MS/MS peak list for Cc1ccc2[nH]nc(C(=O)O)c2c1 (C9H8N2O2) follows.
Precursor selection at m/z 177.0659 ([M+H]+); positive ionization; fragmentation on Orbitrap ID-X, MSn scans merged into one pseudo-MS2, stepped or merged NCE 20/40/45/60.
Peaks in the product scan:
50.0151 2
51.0229 53
53.0385 4
77.0384 36 C6H5+
78.0337 2
86.0032 13
95.0490 56
96.0442 5
103.0541 16
104.0493 78
105.0446 13
131.0602 15 C8H7N2+
159.0551 82 C9H7N2O+
177.0657 100 C9H9N2O2+
